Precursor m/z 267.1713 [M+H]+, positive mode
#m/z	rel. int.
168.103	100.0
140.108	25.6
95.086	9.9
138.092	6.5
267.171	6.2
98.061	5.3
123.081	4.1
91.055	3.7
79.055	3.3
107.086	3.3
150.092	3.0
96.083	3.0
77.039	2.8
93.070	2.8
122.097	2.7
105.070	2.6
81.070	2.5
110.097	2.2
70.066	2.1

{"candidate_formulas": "C7H22N8OS (+1.1 ppm), C14H22N2O3 (+3.7 ppm), C7H19FN8O2 (+9.5 ppm), C9H20F2N6O (-9.9 ppm); 13 CHNOPSFCl formulas within 10 ppm", "formula": "C14H22N2O3", "fragments": "168.103 C9H14NO2+, 140.108 C8H14NO+, 95.086 C7H11+", "groups": "urea; pyrrolidine", "name": "N-[(1R,5S,6R)-3-oxabicyclo[3.1.0]hexan-6-yl]-3-(oxolan-3-yl)pyrrolidine-1-carboxamide", "smiles": "C1(NC(=O)N2CCC(C3CCOC3)C2)C2COCC21", "instrument": "Bruker timsTOF Pro 2", "collision_energy": "20/40/60 eV combined", "ccs": "163.6"}
